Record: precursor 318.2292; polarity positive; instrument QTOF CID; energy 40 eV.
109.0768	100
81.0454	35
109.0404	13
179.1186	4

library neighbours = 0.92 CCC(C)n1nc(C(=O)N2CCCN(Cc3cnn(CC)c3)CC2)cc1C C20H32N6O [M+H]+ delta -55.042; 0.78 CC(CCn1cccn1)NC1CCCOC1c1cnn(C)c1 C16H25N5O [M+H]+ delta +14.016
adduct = [M+H]+
formula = C17H27N5O
smiles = CCC(CC)n1nc(C(=O)N(C)Cc2cnn(CC)c2)cc1C
